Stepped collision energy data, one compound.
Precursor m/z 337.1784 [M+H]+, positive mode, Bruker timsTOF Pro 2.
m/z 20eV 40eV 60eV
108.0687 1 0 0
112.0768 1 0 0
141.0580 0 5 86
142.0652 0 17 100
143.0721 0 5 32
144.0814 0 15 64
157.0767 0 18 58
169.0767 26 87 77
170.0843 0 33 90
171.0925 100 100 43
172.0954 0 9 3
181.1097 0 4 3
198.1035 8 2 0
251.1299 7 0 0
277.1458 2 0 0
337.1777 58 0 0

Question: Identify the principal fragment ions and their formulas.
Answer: 171.0925 C11H11N2+, 170.0843 C11H10N2+, 169.0767 C11H9N2+, 157.0767 C10H9N2+
Question: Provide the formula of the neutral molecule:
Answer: C18H20N6O
Question: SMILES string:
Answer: COC1CN(Cc2ccc(-c3ccccn3)nc2)CC1c1c[nH]nn1
